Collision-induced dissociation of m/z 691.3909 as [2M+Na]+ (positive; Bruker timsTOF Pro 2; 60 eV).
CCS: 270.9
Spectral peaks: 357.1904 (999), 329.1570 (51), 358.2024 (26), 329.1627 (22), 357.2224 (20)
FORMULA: C17H26N4O3
FRAGMENTS: 357.1904 C17H26N4NaO3+
